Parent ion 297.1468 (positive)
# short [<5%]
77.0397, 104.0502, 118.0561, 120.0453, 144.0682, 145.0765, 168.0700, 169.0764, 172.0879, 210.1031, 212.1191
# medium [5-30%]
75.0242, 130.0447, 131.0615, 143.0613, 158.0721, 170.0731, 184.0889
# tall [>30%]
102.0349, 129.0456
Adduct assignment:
[M+H]+
Determine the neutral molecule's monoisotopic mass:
296.1386
Which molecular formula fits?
C15H16N6O
Which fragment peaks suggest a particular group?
77.0397 = phenyl
Which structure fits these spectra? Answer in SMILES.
OC1(Cn2ccnn2)CCN(c2cnc3ccccc3n2)C1
Title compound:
1-(quinoxalin-2-yl)-3-[(1H-1,2,3-triazol-1-yl)methyl]pyrrolidin-3-ol
MS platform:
Bruker timsTOF Pro 2
Collision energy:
60 eV
Collision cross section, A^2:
166.2
